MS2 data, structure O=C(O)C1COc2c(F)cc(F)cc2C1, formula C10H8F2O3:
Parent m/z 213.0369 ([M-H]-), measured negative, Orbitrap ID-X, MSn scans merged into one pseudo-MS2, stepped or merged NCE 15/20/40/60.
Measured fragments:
> 101.039	141
> 119.050	83 C8H7O-
> 129.034	33 C9H5O-
> 142.023	62 C7H4F2O-
> 147.045	32 C9H7O2-
> 148.033	37 C9H5FO-
> 153.015	25 C8H3F2O-
> 169.046	999 C9H7F2O-
> 213.037	30 C10H7F2O3-
